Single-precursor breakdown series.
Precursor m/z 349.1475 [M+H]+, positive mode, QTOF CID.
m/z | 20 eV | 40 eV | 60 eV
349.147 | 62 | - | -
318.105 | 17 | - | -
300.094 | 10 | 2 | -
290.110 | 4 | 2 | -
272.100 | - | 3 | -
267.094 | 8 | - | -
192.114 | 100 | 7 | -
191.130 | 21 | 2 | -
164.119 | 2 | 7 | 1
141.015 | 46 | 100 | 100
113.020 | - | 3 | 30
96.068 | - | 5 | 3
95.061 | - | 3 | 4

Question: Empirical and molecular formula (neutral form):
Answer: C17H18F2N4O2
Question: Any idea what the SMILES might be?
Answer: CN1C(=O)CCC(NC(=O)c2c(F)cccc2F)C1c1ccnn1C
